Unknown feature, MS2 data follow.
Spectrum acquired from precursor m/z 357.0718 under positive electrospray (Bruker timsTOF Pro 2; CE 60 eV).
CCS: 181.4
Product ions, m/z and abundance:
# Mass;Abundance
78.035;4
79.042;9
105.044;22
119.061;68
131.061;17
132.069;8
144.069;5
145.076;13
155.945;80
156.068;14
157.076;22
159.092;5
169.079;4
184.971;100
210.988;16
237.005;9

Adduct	[M+H]+
Neutral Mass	356.0637
Precursor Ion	C17H18BrN4+
Formula	C17H17BrN4
Rdbe	11
Groups	aniline nitrogen, pyridine, piperidine, aryl bromide
Smiles	Brc1cccnc1N1CCC(c2c[nH]c3ncccc23)CC1
